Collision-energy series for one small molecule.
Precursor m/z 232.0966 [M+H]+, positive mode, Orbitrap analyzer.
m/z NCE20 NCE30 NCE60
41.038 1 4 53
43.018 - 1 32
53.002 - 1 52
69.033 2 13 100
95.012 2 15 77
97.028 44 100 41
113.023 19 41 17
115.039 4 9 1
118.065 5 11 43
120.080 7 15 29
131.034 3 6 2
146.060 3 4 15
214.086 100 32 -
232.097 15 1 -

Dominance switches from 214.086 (C13H12NO2+) to 69.033 (C4H5O+) across the collision energy range.
fragments: 214.086 C13H12NO2+, 146.060 C9H8NO+, 120.080 C8H10N+, 118.065 C8H8N+, 113.023 C5H5O3+, 97.028 C5H5O2+, 95.012 C5H3O2+, 69.033 C4H5O+
formula: C13H13NO3
smiles: O=C(O)C1(C(=O)N2Cc3ccccc3C2)CC1
